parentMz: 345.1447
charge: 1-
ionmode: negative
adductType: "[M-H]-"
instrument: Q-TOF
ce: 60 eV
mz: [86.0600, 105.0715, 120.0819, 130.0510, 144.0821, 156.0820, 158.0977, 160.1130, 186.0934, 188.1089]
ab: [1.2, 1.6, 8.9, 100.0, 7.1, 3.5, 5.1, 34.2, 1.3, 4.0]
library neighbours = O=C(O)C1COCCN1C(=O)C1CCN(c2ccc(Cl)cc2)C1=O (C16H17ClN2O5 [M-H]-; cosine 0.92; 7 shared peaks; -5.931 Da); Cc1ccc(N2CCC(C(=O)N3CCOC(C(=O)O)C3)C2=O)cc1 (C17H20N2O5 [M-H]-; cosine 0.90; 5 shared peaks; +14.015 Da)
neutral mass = 346.1529
candidate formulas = C19H23FN2OS (+1.3 ppm), C18H22N2O5 (-2.6 ppm), C24H20F2 (-3.8 ppm), C16H27O6P (-7.4 ppm), C9H27ClN8S2 (+9.0 ppm); 67 CHNOPSFCl formulas within 10 ppm
formula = C18H22N2O5
precursor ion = C18H21N2O5-
fragments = 160.1130 C11H14N-, 130.0510 C5H8NO3-, 120.0819 C8H10N-
groups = carboxylic acid; amide; lactam; benzene ring; morpholine
smiles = Cc1ccc(N2CCC(C(=O)N3CCOCC3C(=O)O)C2=O)cc1C
